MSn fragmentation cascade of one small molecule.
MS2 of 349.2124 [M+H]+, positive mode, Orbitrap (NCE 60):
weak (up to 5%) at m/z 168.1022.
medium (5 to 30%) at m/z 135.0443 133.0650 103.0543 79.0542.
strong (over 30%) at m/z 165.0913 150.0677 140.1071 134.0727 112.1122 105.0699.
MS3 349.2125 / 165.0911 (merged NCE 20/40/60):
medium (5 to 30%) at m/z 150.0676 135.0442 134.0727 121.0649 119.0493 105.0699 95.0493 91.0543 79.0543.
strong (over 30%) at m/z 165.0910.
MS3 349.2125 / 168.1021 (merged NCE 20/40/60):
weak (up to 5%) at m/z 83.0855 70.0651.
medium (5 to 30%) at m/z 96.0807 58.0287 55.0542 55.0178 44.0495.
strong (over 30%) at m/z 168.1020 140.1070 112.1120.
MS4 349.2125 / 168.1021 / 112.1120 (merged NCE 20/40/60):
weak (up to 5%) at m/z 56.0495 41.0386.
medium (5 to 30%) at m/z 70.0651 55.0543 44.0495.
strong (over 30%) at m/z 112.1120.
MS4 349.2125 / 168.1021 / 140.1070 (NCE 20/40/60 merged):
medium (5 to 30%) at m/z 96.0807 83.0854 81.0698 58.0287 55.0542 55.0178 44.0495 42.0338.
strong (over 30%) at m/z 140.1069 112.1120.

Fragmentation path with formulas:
C19H29N2O4+, minus C9H16N2O2 gives C10H13O2+
C19H29N2O4+, minus C10H15NO2 gives C9H14NO2+, minus C2O2 gives C7H14N+
C19H29N2O4+, minus C10H15NO2 gives C9H14NO2+, minus CO gives C8H14NO+
Which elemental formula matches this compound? C19H28N2O4. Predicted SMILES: COc1ccc(C(C)NC(=O)CN2CCCCCCC2=O)cc1OC.
